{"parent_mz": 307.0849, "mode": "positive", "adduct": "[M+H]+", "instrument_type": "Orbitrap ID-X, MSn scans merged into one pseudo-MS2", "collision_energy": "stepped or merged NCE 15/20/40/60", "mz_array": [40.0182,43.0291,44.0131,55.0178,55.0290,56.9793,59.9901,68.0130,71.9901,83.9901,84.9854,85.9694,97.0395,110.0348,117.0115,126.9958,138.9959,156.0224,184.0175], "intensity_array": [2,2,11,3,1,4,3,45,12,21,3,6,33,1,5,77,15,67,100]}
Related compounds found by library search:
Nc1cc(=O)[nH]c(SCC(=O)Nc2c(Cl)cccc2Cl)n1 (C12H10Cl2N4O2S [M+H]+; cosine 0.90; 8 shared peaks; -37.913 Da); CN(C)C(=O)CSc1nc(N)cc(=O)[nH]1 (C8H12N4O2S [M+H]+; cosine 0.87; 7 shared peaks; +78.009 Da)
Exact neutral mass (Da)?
306.0787
Composition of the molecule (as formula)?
C13H14N4O3S
In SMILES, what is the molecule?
c1(N)cc(=O)nc(SCC(=O)Nc2cccc(OC)c2)[nH]1
